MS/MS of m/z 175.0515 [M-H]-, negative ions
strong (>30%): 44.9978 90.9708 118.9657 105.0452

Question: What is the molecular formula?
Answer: C9H8N2O2
Question: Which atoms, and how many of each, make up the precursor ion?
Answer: C9H7N2O2-
Question: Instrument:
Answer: Orbitrap ID-X
Question: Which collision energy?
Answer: NCE 60%
